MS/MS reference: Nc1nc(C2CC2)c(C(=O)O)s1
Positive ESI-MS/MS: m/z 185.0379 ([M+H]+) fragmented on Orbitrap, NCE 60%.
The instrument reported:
mz <- c(97.0104, 80.0491, 53.0384, 62.0182, 68.0492, 46.9948, 139.0321, 44.9792, 58.9947, 101.0165, 61.0104, 65.0383)
intensity <- c(100, 50, 42, 35, 29, 29, 26, 22, 19, 17, 17, 15)
annotation <- c(NA, NA, NA, NA, NA, NA, "C6H7N2S+", NA, NA, "C3H5N2S+", NA, NA)
